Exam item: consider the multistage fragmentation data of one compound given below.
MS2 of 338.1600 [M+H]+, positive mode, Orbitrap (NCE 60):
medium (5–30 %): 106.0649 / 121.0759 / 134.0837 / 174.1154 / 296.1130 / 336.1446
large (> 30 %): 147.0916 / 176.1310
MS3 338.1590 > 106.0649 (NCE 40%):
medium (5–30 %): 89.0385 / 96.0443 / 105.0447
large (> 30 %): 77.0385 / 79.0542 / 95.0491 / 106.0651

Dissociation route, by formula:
C16H19F3N5+ -(C9H11F3N4)-> C7H8N+
- What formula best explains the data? C16H18F3N5
- Connectivity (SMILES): Cc1cc(CNc2nccc(C(F)(F)F)n2)cc(N2CCCC2)n1
